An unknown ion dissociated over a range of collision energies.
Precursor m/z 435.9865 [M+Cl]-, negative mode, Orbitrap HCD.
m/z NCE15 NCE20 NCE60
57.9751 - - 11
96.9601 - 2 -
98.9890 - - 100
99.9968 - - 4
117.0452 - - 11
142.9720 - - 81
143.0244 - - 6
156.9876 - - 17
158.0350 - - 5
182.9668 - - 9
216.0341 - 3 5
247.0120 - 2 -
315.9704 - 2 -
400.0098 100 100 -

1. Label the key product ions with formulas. 400.0098 C17H11ClN5OS2-, 156.9876 C7H6ClS-, 142.9720 C6H4ClS-, 57.9751 CNS-
2. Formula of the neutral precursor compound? C17H12ClN5OS2
3. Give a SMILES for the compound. n1cn2nc(-c3ccc(NC(=O)CSc4ccc(Cl)cc4)cc3)sc2n1
